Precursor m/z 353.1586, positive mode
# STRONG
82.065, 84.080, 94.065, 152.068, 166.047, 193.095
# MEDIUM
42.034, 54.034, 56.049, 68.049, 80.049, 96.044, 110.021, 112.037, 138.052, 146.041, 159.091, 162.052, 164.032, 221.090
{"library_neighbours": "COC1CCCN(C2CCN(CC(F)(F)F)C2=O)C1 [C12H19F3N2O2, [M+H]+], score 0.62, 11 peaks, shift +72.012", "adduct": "[M+H]+", "neutral_mass": "352.1511", "candidate_formulas": "C17H19F3N4O (+0.6 ppm), C9H23F3N6O3S (+2.5 ppm), C16H23F3O5 (+4.4 ppm), C22H24O2S (+4.6 ppm); 30 CHNOPSFCl formulas within 5 ppm", "formula": "C17H19F3N4O", "precursor_ion": "C17H20F3N4O+", "fragments": "193.095 C8H12F3N2+; 166.047 C6H7F3NO+; 164.032 C6H5F3NO+; 152.068 C6H9F3N+; 146.041 C6H6F2NO+; 94.065 C6H8N+; 84.080 C5H10N+; 82.065 C5H8N+", "groups": "lactam, tertiary amine, benzene ring, imidazole, trifluoromethyl", "smiles": "C1(n2c(C)nc3ccccc32)CN(C2CCN(CC(F)(F)F)C2=O)C1", "instrument": "Orbitrap ID-X", "collision_energy": "NCE 60%"}
